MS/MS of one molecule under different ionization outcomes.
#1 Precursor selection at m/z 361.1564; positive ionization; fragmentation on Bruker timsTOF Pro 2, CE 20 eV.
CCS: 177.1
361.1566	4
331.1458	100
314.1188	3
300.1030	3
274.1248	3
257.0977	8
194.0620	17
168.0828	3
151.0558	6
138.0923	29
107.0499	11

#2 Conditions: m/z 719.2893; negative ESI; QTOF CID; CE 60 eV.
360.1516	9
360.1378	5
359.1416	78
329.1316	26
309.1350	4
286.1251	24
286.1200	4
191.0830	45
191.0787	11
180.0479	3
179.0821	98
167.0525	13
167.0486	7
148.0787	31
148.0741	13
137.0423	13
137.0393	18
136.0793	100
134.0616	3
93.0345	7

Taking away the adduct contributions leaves 360.1491 from 361.1564 as [M+H]+, 360.1483 from 719.2893 as [2M-H]-.
Formula: C19H21FN2O4
Fragments: from the [2M-H]- precursor, 359.1416 C19H20FN2O4-, 286.1251 C17H17FNO2-, 191.0830 C10H11N2O2-, 179.0821 C9H11N2O2-, 93.0345 C6H5O-
Smiles: C1OCOc2c(CCNC(=O)N(C)Cc3cccc(O)c3)cc(F)cc21
